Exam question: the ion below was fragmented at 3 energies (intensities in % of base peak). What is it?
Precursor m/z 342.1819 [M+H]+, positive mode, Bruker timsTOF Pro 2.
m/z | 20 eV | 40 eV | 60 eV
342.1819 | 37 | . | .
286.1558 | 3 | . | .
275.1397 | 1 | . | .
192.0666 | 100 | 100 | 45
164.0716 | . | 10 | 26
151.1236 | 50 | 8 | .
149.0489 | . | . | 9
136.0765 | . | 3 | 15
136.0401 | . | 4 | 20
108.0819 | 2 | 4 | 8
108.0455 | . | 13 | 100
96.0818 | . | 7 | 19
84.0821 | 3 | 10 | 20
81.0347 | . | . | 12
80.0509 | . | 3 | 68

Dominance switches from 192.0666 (C10H10NO3+) to 108.0455 (C6H6NO+) across the collision energy range.
{"fragments": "192.0666 C10H10NO3+; 164.0716 C9H10NO2+; 151.1236 C9H15N2+; 136.0765 C8H10NO+; 136.0401 C7H6NO2+; 108.0455 C6H6NO+; 96.0818 C6H10N+; 84.0821 C5H10N+", "formula": "C19H23N3O3", "smiles": "C1CC(n2cccc2)CCN1C(=O)c1cc(NC(=O)CC)ccc1O"}
